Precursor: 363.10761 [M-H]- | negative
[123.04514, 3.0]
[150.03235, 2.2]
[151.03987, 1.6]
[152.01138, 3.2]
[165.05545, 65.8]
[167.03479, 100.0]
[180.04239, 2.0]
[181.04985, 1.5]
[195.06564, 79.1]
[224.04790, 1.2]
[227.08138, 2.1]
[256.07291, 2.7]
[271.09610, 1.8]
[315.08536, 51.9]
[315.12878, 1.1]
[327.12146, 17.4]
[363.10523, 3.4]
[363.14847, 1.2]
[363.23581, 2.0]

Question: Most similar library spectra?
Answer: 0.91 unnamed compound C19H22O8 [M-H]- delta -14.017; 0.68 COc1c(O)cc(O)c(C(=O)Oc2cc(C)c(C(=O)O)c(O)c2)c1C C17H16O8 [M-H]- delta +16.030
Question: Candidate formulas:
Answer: C13H20F4O7 (+1.0 ppm), C18H20O8 (-2.6 ppm), C11H25O11P (+3.9 ppm), C11H20N6O6S (-4.4 ppm); 60 CHNOPSFCl formulas within 5 ppm
Question: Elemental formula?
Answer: C18H20O8
Question: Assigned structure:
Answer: COc1cc(C(=O)O)ccc1Oc1ccc(C(O)C(O)CO)cc1OC
Question: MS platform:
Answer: Orbitrap ID-X
Question: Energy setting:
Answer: NCE 20
